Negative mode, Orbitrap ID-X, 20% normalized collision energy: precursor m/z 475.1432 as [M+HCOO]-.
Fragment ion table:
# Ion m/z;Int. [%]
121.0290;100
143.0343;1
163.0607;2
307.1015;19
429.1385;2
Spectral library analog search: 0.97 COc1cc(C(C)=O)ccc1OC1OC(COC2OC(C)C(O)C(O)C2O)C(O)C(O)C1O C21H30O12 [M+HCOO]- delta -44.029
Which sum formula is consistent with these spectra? C19H26O11
Equivalents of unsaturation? 7
In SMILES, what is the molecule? O=C(OCC1OC(OC2COC(CO)C(O)C2O)C(O)C(O)C1O)c1ccccc1
